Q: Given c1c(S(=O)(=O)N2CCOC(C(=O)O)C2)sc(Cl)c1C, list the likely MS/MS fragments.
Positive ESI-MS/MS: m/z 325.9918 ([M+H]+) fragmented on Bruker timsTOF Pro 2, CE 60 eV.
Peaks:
78.9389 / 14, 84.0036 / 8, 87.0005 / 68, 118.9707 / 100 "C4H4ClS+", 146.9681 / 8
Ion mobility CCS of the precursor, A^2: 163.0
